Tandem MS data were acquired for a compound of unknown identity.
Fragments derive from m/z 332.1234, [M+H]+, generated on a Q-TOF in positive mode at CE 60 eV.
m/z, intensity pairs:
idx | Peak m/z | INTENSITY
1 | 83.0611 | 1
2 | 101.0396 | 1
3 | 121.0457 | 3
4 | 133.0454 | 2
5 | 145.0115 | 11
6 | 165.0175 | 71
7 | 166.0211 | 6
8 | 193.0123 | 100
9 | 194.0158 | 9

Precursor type [M+H]+; M(neutral) = 332.1234 - 1.0073 = 331.1161 Da.
The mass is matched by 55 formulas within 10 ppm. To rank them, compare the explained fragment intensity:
C17H18FN3OS +2.0 ppm, 100%
C12H13N9O3 +6.0 ppm, 100%
C10H15F2N9S +6.7 ppm, 100%
C12H13F4N7 -2.2 ppm, 96%
Candidates C17H18FN3OS and C12H13N9O3 explain the spectrum equally; C17H18FN3OS is correct (+2.0 ppm, RDBE 10).
Fragment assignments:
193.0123 C10H6FOS+, loss of C7H13N3
165.0175 C9H6FS+, loss of C8H13N3O
Substructures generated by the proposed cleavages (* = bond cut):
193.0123 *C(=O)c1sc2cccc(F)c2c1C
165.0175 *c1sc2cccc(F)c2c1C
ID: Cc1c(C(=O)NCCCn2ccnc2C)sc2cccc(F)c12  FORMULA: C17H18FN3OS
